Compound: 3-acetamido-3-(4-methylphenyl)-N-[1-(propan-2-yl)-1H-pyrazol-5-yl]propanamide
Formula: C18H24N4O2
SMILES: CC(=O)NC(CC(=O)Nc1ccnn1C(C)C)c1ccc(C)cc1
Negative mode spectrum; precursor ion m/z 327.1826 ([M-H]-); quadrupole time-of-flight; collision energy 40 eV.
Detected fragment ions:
82.0417;1000
108.0199;41
124.0886;728
226.0988;120
268.1463;40
285.1727;75
CCS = 185.9
